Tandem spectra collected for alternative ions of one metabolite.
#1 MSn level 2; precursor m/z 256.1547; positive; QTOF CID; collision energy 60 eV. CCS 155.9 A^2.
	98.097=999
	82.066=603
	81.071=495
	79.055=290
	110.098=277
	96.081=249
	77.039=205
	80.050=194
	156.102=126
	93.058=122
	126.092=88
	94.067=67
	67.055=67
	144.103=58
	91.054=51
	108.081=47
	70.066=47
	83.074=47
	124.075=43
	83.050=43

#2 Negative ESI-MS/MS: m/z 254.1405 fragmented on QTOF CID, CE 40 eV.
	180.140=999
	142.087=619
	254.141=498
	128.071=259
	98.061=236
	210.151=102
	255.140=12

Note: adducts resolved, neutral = 255.1474 from 256.1547 as [M+H]+; 255.1478 from 254.1405 as [M-H]-.
What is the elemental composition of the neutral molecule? C13H21NO4
Major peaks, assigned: from the [M-H]- precursor, 210.151 C12H20NO2-; 180.140 C11H18NO-; 142.087 C7H12NO2-; 128.071 C6H10NO2-; 98.061 C5H8NO-
Q: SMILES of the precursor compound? CC1(C(=O)O)CCN(C(=O)C2CCCOC2)CC1
